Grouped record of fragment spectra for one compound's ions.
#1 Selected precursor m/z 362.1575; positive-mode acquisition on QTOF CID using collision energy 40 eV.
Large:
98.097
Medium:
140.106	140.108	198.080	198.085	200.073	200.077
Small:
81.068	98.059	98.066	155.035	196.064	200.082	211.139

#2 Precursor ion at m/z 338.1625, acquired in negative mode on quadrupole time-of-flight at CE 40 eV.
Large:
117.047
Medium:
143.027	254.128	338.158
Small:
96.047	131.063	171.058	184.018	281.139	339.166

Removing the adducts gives 339.1683 from 362.1575 as [M+Na]+; 339.1698 from 338.1625 as [M-H]-.
Question: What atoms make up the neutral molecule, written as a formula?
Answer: C18H21N5O2
Question: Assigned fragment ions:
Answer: from the [M-H]- precursor, 171.058 C10H7N2O-, 143.027 C8H3N2O-, 131.063 C8H7N2-, 117.047 C7H5N2-
Question: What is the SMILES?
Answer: Cc1noc(C2CCN(CCC(=O)Nc3ccccc3C#N)CC2)n1
